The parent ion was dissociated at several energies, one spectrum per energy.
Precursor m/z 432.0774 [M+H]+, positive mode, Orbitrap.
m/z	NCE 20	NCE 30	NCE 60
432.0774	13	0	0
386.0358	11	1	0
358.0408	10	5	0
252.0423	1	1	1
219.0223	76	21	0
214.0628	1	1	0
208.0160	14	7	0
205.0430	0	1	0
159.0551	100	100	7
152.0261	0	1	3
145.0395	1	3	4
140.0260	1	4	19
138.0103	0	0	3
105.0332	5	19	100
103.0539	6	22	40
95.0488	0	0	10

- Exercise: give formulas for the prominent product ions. 386.0358 C18H13ClN3O3S+, 358.0408 C17H13ClN3O2S+, 219.0223 C10H7N2O2S+, 208.0160 C10H7ClNO2+, 140.0260 C7H7ClN+
- What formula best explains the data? C20H18ClN3O4S
- Inferred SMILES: CCOC(=O)CN(C(=O)CSc1nnc(-c2ccccc2)o1)c1ccc(Cl)cc1
- Which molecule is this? ethyl (4-chloro{[(5-phenyl-1,3,4-oxadiazol-2-yl)sulfanyl]acetyl}anilino)acetate
